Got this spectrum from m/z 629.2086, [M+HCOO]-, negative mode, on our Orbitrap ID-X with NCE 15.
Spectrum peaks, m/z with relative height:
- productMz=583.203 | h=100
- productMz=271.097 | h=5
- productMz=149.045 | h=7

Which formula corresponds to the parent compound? C27H36O14
Precursor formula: C28H37O16-
Anyone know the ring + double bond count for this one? 10
Structure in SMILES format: COc1c2c(cc3oc(C)cc(=O)c13)OC(C(C)(C)OC1OC(COC3OCC(O)(CO)C3O)C(O)C(O)C1O)C2
